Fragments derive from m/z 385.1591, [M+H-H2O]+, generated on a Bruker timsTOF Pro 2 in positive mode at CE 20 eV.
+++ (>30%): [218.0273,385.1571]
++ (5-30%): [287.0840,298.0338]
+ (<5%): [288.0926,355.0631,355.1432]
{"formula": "C21H26N2O4S", "groups": "amide; alcohol; methoxy; benzene ring; pyrrolidine; thiazole", "smiles": "COc1ccc(-c2ncc(C(=O)N3CCCC3C3COCCC3(C)O)s2)cc1"}
